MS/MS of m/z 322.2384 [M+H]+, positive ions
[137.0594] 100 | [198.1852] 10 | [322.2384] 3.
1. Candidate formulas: C12H31N7OS (+0.1 ppm), C16H32FNO4 (-1.3 ppm), C19H31NO3 (+2.3 ppm), C17H33F2NS (+2.9 ppm), C14H32ClN5O (+4.9 ppm)
2. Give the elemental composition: C19H31NO3
3. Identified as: homodihydrocapsaicin
4. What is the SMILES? COc1cc(CNC(=O)CCCCCCCC(C)C)ccc1O
5. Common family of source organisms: Solanaceae
6. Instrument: Orbitrap ID-X
7. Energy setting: 15% (normalized)
